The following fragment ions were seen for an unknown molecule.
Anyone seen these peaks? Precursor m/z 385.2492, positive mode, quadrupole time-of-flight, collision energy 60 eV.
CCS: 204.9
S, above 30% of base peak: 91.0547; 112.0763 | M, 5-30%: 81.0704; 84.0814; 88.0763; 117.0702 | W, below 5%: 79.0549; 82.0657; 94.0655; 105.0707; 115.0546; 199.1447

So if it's [M+H]+, the molecule itself is 385.2492 - 1.0073 = 384.2419 Da.
Elemental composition C23H32N2O3 (+1.6 ppm, RDBE 9), picked from 44 formulas within 10 ppm.
Sub-formulas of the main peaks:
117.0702 C9H9+, loss of C14H24N2O3
112.0763 C6H10NO+, loss of C17H23NO2
94.0655 C6H8N+, loss of C17H25NO3
91.0547 C7H7+, loss of C16H26N2O3; benzyl/tropylium
88.0763 C4H10NO+, loss of C19H23NO2
84.0814 C5H10N+, loss of C18H23NO3; tetrahydropyridinium (piperidine type)
81.0704 C6H9+, loss of C17H24N2O3
Compound: C1CN(C(=O)C2CCN(C(=O)C3CCC(c4ccccc4)CC3)CC2)CCO1; Formula: C23H32N2O3
